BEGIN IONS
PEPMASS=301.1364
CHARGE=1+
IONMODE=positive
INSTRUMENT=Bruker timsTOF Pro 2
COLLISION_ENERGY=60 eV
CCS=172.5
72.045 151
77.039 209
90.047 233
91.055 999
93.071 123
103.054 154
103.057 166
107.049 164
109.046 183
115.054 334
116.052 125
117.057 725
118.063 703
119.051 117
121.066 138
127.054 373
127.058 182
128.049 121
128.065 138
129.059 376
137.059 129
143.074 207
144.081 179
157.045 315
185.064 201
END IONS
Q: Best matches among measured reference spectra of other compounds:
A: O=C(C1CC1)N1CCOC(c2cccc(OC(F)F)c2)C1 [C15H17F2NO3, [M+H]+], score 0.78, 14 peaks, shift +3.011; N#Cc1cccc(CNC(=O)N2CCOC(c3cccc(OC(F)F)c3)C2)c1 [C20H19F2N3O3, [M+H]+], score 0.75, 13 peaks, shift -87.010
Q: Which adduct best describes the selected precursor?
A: [M+H]+
Q: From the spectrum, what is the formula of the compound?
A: C14H18F2N2O3
Q: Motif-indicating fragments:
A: 91.055 = benzyl/tropylium
Q: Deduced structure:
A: C(=O)(C(C)N)N1CCOC(c2cccc(OC(F)F)c2)C1
